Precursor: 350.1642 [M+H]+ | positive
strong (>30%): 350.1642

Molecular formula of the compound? C16H23N5O2S. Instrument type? Orbitrap ID-X. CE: 20% (normalized).
